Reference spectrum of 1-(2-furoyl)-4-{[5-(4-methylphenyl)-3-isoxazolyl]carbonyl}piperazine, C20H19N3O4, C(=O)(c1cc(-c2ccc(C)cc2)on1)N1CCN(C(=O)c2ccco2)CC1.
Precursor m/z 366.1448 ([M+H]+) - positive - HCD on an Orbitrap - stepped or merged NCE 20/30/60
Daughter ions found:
INTENSE [30-100%]: m/z 95.013
MODERATE [5-30%]: m/z 366.145 / 207.076 / 139.050
FAINT [0-5%]: m/z 298.119 / 225.087 / 181.097 / 119.049 / 113.071
